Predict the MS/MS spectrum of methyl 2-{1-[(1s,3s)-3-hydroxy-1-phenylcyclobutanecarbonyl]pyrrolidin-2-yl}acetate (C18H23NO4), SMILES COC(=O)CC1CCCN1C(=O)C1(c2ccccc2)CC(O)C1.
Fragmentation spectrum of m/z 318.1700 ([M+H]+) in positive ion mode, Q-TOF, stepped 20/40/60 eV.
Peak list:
70.066|23 "C4H8N+"
91.055|76 "C7H7+"
119.086|52 "C9H11+"
144.103|100 "C7H14NO2+"
147.081|13 "C10H11O+"
244.134|10 "C15H18NO2+"
286.145|49 "C17H20NO3+"
318.171|17 "C18H24NO4+"
